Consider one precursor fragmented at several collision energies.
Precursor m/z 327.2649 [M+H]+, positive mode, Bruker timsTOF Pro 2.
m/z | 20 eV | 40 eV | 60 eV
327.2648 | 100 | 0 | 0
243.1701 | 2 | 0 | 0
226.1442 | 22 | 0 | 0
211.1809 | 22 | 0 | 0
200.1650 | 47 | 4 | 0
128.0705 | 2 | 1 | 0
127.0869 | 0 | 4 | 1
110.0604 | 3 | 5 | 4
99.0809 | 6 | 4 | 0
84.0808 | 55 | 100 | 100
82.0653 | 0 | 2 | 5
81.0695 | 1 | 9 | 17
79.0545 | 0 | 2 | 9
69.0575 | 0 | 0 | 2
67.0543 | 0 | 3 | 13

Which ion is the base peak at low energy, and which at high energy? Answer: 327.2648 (C18H35N2O3+) and 84.0808 (C5H10N+), respectively.
Base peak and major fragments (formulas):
226.1442 C12H20NO3+, 211.1809 C12H23N2O+, 200.1650 C11H22NO2+, 84.0808 C5H10N+, 81.0695 C6H9+, 67.0543 C5H7+
Which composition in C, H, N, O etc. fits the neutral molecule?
C18H34N2O3
Which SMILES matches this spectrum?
CC(NC(=O)N1CCC(OCC2CCCCO2)CC1)C(C)(C)C
Putative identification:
N-(3,3-dimethylbutan-2-yl)-4-[(oxan-2-yl)methoxy]piperidine-1-carboxamide
